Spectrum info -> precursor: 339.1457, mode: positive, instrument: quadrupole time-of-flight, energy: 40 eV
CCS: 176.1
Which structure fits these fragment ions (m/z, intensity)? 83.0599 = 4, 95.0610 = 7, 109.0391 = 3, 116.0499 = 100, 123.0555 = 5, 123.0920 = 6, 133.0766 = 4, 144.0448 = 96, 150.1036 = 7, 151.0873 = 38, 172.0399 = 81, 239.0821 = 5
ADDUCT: [M+H]+
FORMULA: C18H18N4O3
SMILES: Oc1cc(C(=O)NC2CCOC2c2ccnn2C)c2ccccc2n1
